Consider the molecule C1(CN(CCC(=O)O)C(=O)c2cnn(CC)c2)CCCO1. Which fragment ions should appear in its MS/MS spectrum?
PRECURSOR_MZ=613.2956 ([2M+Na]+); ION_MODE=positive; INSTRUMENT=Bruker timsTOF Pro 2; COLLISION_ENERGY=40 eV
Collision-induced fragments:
minor, <5%: 136.073
moderate, 5-30%: 178.085
major, >30%: 318.142
